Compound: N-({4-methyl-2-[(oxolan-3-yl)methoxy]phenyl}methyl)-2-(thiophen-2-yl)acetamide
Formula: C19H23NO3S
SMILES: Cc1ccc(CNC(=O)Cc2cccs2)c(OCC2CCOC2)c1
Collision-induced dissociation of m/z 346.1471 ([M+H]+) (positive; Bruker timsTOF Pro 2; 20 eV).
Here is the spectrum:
big peaks (30-100%): m/z 187.113, 205.123, 135.081, 161.097
mid-size peaks (5-30%): m/z 83.050, 159.081, 159.118, 149.096, 175.112
small peaks (0-5%): m/z 145.102, 172.089, 177.128, 126.037
